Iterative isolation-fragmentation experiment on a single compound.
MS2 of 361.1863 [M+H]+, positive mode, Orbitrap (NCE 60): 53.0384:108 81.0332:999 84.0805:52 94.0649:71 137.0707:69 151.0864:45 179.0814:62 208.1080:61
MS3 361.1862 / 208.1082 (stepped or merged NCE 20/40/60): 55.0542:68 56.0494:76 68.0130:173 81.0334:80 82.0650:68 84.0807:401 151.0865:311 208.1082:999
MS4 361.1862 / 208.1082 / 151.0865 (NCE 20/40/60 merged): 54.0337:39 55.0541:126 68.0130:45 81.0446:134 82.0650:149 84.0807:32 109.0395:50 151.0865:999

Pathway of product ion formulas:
C18H25N4O4+, minus C8H11NO2 gives C10H14N3O2+, minus C2H3NO gives C8H11N2O+
{"formula": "C18H24N4O4", "smiles": "CCn1c(N2CCCC(C(=O)NCc3ccco3)C2)cc(=O)n(C)c1=O", "name": "1-(3-ETHYL-1-METHYL-2,6-DIOXO-1,2,3,6-TETRAHYDROPYRIMIDIN-4-YL)-N-[(FURAN-2-YL)METHYL]PIPERIDINE-3-CARBOXAMIDE"}
